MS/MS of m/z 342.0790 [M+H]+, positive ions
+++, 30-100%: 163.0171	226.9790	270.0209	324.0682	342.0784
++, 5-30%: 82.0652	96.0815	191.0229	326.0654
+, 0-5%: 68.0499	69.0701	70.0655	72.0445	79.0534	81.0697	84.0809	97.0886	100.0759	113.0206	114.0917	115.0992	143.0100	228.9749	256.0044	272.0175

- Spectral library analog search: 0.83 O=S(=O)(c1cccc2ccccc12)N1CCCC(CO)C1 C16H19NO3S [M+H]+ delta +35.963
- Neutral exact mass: 341.0709
- Deduce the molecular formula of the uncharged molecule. C13H15F4NO3S
- Assign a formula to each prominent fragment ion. 324.0682 C13H14F4NO2S+; 270.0209 C9H8F4NO2S+; 163.0171 C7H3F4+
- Losses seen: H2O (water) to 324.0682
- Any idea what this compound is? {1-[4-fluoro-3-(trifluoromethyl)benzenesulfonyl]piperidin-3-yl}methanol
- Structure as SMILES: O=S(=O)(c1ccc(F)c(C(F)(F)F)c1)N1CCCC(CO)C1
- Instrument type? Bruker timsTOF Pro 2
- Collision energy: stepped 20/40/60 eV
- Collision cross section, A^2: 166.1
